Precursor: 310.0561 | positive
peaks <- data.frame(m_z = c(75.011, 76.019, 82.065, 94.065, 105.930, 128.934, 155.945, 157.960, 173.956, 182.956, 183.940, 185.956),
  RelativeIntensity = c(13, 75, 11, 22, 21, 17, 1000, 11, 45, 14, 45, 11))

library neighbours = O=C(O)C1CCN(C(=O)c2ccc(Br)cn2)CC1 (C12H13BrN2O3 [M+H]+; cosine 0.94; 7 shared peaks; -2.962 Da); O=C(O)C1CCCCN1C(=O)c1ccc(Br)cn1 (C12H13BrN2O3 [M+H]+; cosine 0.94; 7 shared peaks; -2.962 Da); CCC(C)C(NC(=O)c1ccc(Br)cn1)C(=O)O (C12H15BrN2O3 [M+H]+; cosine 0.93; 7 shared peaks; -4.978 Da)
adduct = [M+H]+
formula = C13H16BrN3O
fragments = 183.940 C6H3BrNO+, 155.945 C5H3BrN+, 76.019 C5H2N+
smiles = CN1CC2CN(C(=O)c3ncccc3Br)CC2C1
name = 2-[(3aR,6aS)-5-methyl-octahydropyrrolo[3,4-c]pyrrole-2-carbonyl]-3-bromopyridine
instrument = Bruker timsTOF Pro 2
collision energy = 60 eV
ccs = 162.8
